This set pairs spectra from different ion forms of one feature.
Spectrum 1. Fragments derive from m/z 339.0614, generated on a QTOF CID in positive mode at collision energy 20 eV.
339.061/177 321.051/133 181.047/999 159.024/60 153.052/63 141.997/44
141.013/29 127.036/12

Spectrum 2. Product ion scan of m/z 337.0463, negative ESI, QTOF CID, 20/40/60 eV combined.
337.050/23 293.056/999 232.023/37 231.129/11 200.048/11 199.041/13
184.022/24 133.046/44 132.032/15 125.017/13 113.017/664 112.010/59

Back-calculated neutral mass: 338.0541 from 339.0614 as [M+H]+; 338.0536 from 337.0463 as [M-H]-.
Based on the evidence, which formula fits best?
C15H12F2N2O3S
Propose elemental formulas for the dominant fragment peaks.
from the [M+H]+ precursor, 321.051 C15H11F2N2O2S+, 181.047 C10H7F2O+, 153.052 C9H7F2+
Which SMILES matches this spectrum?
O=C(NCc1nc(C(=O)O)cs1)C1CC1c1c(F)cccc1F
Substance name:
2-({[2-(2,6-difluorophenyl)cyclopropyl]formamido}methyl)-1,3-thiazole-4-carboxylic acid
